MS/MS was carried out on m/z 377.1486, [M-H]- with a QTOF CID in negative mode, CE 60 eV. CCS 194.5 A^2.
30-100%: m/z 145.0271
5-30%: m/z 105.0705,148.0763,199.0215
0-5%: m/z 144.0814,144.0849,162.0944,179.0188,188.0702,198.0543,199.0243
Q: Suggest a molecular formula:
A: C20H21F3N2O2
Q: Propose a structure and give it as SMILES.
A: Cc1cc(C)cc(C(=O)NCC(=O)NC(C)c2cccc(C(F)(F)F)c2)c1
Q: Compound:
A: 2-[(3,5-dimethylphenyl)formamido]-N-{1-[3-(trifluoromethyl)phenyl]ethyl}acetamide
